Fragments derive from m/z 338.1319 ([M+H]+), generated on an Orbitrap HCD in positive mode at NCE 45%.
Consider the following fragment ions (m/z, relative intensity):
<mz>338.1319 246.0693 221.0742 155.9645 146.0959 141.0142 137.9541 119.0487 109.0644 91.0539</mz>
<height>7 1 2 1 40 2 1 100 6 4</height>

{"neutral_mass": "337.1249", "precursor_ion": "C19H20N3OS+", "fragments": "119.0487 C8H7O+, 91.0539 C7H7+", "formula": "C19H19N3OS", "rdbe": "12", "groups": "amide; benzene ring", "smiles": "Cc1cccc(C(=O)Nc2nnc(-c3c(C)cc(C)cc3C)s2)c1", "name": "3-methyl-N-[5-(2,4,6-trimethylphenyl)-1,3,4-thiadiazol-2-yl]benzamide"}
